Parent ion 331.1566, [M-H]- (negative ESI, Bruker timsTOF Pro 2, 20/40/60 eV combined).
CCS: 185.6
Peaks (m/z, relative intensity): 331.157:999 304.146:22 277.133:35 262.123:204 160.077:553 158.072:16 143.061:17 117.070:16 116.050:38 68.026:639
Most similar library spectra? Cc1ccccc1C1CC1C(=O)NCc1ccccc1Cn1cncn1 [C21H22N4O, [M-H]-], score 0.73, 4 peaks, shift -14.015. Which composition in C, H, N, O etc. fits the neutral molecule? C20H20N4O. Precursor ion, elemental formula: C20H19N4O-. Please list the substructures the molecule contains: amide; benzene ring. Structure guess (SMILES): O=C(NCc1ccccc1Cn1cncn1)C1CC1c1ccccc1.
